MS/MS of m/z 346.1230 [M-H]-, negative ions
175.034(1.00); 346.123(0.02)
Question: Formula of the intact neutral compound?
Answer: C17H21N3O3S
Question: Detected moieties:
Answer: alcohol; urea; benzene ring; thiazole
Question: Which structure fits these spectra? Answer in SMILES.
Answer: OCC1(CNC(=O)Nc2nc(-c3ccccc3)cs2)CCOCC1
Question: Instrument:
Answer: Bruker timsTOF Pro 2
Question: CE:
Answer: stepped 20/40/60 eV
Question: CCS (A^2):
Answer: 198.3
